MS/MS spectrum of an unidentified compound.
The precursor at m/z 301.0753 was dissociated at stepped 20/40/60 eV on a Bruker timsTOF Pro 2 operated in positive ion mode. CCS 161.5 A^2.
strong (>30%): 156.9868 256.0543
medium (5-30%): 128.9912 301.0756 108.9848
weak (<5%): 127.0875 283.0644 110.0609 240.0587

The [M+H]+ assignment implies a neutral mass of 301.0753 - 1.0073 = 300.0680 Da.
Of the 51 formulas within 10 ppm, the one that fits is C13H14ClFN2O3 (+1.1 ppm, RDBE 7).
Product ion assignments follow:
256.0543 C12H12ClFNO2+, loss of formamide (or NH3 + CO) (CH3NO)
156.9868 C7H3ClFO+, loss of C6H12N2O2
128.9912 C6H3ClF+, loss of C7H12N2O3
127.0875 C6H11N2O+, loss of C7H4ClFO2
Assigned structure NC(=O)C1(O)CCCN(C(=O)c2ccc(Cl)cc2F)C1; molecular formula C13H14ClFN2O3.
